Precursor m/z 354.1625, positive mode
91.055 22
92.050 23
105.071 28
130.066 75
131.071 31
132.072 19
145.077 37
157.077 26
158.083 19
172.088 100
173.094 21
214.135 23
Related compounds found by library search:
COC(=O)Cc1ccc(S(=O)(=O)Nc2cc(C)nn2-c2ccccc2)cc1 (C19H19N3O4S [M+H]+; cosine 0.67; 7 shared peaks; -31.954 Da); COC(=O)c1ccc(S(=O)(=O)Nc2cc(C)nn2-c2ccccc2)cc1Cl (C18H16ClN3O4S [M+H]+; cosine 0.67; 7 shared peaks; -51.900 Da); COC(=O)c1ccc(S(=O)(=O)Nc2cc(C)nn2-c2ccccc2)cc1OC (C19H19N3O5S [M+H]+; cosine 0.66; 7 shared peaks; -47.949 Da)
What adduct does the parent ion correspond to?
[M+H]+
Candidate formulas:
C11H22F2N7O2P (+3.3 ppm), C20H20FN3O2 (+3.6 ppm), C15H21ClFN7 (+6.0 ppm); 54 CHNOPSFCl formulas within 10 ppm
Best-fit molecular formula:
C20H20FN3O2
Identify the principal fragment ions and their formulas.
158.083 C10H10N2+
Resolved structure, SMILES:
Cc1cnn(-c2ccccc2)c1NC(=O)C(C)(C)Oc1ccc(F)cc1
Compound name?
2-(4-fluorophenoxy)-2-methyl-N-(4-methyl-1-phenyl-1H-pyrazol-5-yl)propanamide
Instrument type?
Bruker timsTOF Pro 2
CE:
60 eV
CCS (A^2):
183.3
